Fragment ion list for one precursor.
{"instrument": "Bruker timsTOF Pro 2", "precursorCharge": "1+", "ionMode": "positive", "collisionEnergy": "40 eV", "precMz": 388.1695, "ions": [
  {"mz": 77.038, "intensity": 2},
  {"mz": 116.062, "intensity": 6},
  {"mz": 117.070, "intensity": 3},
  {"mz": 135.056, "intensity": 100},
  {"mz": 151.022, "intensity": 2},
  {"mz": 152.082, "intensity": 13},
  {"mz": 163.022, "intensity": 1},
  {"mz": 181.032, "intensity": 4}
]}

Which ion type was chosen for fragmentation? [M+H]+
exact_mass_neutral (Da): 387.1617
Write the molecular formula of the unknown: C20H25N3O3S
Total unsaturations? 10
Any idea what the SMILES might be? O=S1(=O)CCC(NC(=O)c2cc(C3CC3)n(C(C)(C)C)n2)c2ccccc21
Identity: 1-tert-butyl-5-cyclopropyl-N-(1,1-dioxo-3,4-dihydro-2H-1lambda6-benzothiopyran-4-yl)-1H-pyrazole-3-carboxamide
